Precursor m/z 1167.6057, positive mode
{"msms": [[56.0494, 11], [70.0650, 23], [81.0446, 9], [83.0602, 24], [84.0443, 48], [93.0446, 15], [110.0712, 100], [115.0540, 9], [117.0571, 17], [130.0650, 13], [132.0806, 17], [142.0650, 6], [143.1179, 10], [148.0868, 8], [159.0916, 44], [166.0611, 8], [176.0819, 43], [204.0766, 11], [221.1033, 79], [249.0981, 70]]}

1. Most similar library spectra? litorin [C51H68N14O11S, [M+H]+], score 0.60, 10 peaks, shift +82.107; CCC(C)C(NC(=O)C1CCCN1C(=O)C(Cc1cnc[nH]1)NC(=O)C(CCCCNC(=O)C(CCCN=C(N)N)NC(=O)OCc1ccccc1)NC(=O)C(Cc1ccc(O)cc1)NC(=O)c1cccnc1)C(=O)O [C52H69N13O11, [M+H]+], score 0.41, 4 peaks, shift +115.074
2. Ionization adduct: [M+H]+
3. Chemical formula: C56H78N16O12
4. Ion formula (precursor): C56H79N16O12+
5. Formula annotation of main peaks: 249.0981 C11H13N4O3+; 221.1033 C10H13N4O2+; 159.0916 C10H11N2+; 110.0712 C5H8N3+; 84.0443 C4H6NO+
6. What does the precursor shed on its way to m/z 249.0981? C45H66N12O9
7. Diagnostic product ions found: 159.0916 = tryptophan immonium; 130.0650 = indolylmethyl (quinolinium); 110.0712 = histidine immonium; 70.0650 = pyrrolinium (proline/pyrrolidine immonium)
8. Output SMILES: CCNC(=O)C1CCCN1C(=O)C(CCCN=C(N)N)NC(=O)C(CC(C)C)NC(=O)C(C)NC(=O)C(Cc1ccc(O)cc1)NC(=O)C(CO)NC(=O)C(Cc1c[nH]c2ccccc12)NC(=O)C(Cc1cnc[nH]1)NC(=O)C1CCC(=O)N1
9. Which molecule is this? Alarelin
10. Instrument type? Orbitrap ID-X, MSn scans merged into one pseudo-MS2
11. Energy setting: merged NCE 20/40/45/60
